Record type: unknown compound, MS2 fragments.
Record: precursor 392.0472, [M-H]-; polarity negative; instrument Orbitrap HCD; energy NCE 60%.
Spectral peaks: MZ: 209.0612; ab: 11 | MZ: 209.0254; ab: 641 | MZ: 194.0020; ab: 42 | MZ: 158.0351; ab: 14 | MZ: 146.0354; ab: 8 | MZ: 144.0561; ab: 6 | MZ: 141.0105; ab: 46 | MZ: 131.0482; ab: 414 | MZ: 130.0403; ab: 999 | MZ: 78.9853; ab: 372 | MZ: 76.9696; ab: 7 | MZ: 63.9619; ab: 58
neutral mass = 393.0550
precursor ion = C17H15ClN3O4S-
fragments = 194.0020 C9H5ClNO2-, 78.9853 CH3O2S-, 63.9619 O2S-
formula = C17H16ClN3O4S
rdbe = 11
groups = aniline nitrogen, sulfonamide, benzene ring, aryl chloride
smiles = Cc1cc(Cl)ccc1OCc1nc(-c2ccc(NS(C)(=O)=O)cc2)no1
